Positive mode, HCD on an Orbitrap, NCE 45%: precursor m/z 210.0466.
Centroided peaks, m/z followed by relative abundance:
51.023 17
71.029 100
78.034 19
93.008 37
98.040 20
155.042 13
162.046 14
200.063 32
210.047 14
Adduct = [M+H-H2O]+
Formula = C9H7F2N3O2
Groups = carboxylic acid, pyrazole, pyrimidine
Smiles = Cc1cc(C(F)F)n2ncc(C(=O)O)c2n1
